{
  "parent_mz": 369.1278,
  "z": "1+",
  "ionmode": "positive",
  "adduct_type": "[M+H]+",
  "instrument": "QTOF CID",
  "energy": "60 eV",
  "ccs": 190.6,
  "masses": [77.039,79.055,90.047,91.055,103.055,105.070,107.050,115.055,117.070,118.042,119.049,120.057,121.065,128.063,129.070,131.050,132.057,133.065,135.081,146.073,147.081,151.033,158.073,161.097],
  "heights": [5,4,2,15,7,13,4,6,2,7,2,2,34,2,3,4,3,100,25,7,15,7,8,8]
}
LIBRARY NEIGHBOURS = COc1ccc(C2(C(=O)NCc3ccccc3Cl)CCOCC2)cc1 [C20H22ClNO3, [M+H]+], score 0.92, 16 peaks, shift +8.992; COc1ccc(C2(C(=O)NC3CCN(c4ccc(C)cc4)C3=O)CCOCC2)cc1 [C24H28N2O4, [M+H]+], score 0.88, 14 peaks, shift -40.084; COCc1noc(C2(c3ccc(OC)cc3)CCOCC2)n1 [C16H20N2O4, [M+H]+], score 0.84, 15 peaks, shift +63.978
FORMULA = C20H20N2O3S
RDBE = 12
SMILES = N(C(=O)C1(c2ccc(OC)cc2)CCOCC1)c1nc2ccccc2s1
